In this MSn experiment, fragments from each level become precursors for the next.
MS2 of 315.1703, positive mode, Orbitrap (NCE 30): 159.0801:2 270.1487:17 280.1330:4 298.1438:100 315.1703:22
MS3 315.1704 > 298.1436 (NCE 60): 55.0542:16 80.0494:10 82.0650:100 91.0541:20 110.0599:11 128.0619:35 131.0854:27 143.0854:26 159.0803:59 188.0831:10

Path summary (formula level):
C18H23N2O3+ -(H3N)-> C18H20NO3+
Note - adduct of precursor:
[M+H]+
Composition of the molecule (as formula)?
C18H22N2O3
What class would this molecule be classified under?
Phenylpropanoids and polyketides > Coumarins and derivatives
What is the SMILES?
Cc1ccc2c(CN3CCC(C(N)=O)CC3)cc(=O)oc2c1C
Name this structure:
1-[(7,8-dimethyl-2-oxochromen-4-yl)methyl]piperidine-4-carboxamide
